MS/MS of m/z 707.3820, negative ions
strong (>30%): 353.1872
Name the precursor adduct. [2M-H]-. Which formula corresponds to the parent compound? C21H26N2O3. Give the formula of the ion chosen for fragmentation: C42H51N4O6-. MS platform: Bruker timsTOF Pro 2. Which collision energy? 20 eV. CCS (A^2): 276.5.
